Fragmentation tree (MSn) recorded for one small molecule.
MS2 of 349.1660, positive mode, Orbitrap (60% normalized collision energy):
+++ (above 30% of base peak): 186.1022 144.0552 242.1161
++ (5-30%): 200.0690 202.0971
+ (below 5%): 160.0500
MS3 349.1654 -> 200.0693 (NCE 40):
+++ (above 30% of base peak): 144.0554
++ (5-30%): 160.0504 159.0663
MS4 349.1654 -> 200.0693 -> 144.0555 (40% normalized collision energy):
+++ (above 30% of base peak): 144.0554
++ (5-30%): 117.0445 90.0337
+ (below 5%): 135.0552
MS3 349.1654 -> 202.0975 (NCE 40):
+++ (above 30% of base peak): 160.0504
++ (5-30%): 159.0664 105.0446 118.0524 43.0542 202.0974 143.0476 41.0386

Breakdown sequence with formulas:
C20H21N4O2+ -(C10H13O)-> C10H8N4O+
Adduct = [M+H]+
Formula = C20H20N4O2
Smiles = CCCn1cnc2cc(-c3noc(COc4cccc(C)c4)n3)ccc21
Name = 5-{5-[(3-METHYLPHENOXY)METHYL]-1,2,4-OXADIAZOL-3-YL}-1-PROPYL-1H-1,3-BENZODIAZOLE
